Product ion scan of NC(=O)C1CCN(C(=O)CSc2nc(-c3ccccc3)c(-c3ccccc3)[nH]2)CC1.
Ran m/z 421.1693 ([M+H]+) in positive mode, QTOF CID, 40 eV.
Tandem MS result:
mass         Int.
=========================
293.075      451
265.080      108
251.065      301
221.108      27
193.090      1000
129.103      56
112.076      97
82.066       25
CCS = 199.4
